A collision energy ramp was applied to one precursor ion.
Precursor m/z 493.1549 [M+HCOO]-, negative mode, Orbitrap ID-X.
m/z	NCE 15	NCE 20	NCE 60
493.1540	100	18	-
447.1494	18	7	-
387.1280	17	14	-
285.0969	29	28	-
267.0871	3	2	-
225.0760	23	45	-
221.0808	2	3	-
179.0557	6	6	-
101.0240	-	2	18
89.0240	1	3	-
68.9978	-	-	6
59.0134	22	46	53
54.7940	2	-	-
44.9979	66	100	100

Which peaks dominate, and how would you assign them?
447.1494 C19H27O12-, 387.1280 C17H23O10-, 285.0969 C13H17O7-, 225.0760 C11H13O5-, 101.0240 C4H5O3-, 59.0134 C2H3O2-, 44.9979 CHO2-
Identify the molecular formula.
C19H28O12
State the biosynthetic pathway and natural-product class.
Terpenoids; Monoterpenoids
Translate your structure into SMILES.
COC(=O)C1=COC(OC2OC(CO)C(O)C(O)C2O)C2C1C(O)CC2(C)OC(C)=O
Source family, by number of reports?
Lamiaceae
